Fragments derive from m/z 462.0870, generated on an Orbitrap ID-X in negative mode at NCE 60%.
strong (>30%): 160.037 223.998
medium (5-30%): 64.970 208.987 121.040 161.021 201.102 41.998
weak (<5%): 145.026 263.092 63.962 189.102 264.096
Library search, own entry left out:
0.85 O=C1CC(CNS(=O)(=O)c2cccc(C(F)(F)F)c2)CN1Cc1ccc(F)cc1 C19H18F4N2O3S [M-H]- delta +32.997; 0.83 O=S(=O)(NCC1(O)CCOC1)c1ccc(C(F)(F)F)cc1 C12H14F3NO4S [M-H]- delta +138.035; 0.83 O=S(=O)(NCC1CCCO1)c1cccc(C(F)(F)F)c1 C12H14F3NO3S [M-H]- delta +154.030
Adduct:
[M+Cl]-
Monoisotopic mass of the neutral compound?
427.1177
Candidate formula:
C19H20F3N3O3S
Identify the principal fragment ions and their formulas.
41.998 CNO-
Diagnostic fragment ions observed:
41.998 = cyanate
Contained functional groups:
amide; sulfonamide; benzene ring; pyridine; piperidine; trifluoromethyl
Annotation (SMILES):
O=C(c1ccncc1)N1CCC(CNS(=O)(=O)c2ccc(C(F)(F)F)cc2)CC1
